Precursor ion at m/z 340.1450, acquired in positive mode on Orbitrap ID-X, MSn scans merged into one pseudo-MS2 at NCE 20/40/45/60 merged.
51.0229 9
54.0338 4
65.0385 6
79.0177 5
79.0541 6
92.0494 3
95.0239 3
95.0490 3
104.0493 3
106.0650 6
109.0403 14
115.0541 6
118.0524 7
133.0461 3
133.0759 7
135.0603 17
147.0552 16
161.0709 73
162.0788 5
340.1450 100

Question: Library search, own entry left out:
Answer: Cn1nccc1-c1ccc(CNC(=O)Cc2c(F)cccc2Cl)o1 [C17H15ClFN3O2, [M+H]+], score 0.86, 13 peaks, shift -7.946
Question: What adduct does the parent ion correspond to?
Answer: [M+H]+
Question: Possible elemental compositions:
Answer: C22H17N3O (+1.7 ppm), C19H18FN3O2 (-1.7 ppm), C13H26ClN3O3S (-1.8 ppm), C20H22NO2P (-3.2 ppm), C21H22ClNO (-3.7 ppm); 27 CHNOPSFCl formulas within 5 ppm
Question: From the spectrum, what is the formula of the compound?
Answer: C19H18FN3O2
Question: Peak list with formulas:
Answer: 161.0709 C9H9N2O+; 147.0552 C8H7N2O+; 135.0603 C9H8F+; 118.0524 C7H6N2+; 51.0229 C4H3+
Question: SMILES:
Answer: Cn1nccc1-c1ccc(CNC(=O)C2(c3ccc(F)cc3)CC2)o1
